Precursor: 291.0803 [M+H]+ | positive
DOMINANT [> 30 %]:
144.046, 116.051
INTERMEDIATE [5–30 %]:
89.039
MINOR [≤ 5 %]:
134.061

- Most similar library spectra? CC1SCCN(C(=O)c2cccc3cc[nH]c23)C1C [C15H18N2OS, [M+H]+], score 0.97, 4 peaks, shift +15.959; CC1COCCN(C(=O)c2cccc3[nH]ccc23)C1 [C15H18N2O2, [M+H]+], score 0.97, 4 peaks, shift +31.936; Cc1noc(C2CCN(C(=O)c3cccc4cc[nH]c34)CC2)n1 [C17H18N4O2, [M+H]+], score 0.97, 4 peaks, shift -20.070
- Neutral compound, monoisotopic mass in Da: 290.0725
- Formula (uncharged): C14H14N2O3S
- Molecular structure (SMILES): O=C(NC1(C(=O)O)CCSC1)c1cccc2[nH]ccc12
- Which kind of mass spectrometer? Bruker timsTOF Pro 2
- Which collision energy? stepped 20/40/60 eV
- Collision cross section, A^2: 162.7
